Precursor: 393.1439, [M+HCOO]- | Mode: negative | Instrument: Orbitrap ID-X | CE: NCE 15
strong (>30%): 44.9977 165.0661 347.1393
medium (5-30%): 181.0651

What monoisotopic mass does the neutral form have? 348.1474
Candidate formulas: C11H21ClF4N6 (+1.3 ppm), C14H25N2O6P (+1.9 ppm), C19H19F3N2O (+2.2 ppm), C21H20N2O3 (-4.9 ppm); 34 CHNOPSFCl formulas within 5 ppm
Provide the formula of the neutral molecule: C21H20N2O3
List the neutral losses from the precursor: CH2O2 (formic acid from the adduct) to 347.1393
Suggested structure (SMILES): Cn1cccc1C(O)CNC(=O)C1c2ccccc2Oc2ccccc21
